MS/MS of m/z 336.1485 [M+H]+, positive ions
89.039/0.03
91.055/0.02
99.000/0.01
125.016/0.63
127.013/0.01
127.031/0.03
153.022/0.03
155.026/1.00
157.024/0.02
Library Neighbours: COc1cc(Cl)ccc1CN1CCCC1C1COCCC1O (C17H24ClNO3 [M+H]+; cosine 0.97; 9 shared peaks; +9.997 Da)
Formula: C17H22ClN3O2
Fragments: 155.026 C8H8ClO+; 127.031 C7H8Cl+; 125.016 C7H6Cl+; 89.039 C7H5+
Groups: methoxy, tertiary amine, benzene ring, pyrrolidine, aryl chloride
Smiles: COc1cc(Cl)ccc1CN1CCCC1c1noc(C(C)C)n1
Instrument: Bruker timsTOF Pro 2
Collision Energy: 40 eV
